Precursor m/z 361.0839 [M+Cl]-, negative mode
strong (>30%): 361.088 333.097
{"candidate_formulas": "C14H19ClN4O3 (-0.2 ppm), C7H18F4N6O2S (-0.9 ppm), C12H15FN6O4 (+1.9 ppm), C10H20FN4O5P (-3.2 ppm), C11H20ClFN4O4 (-3.7 ppm); 31 CHNOPSFCl formulas within 5 ppm", "formula": "C14H19ClN4O3", "instrument": "Orbitrap ID-X", "collision_energy": "NCE 15%"}
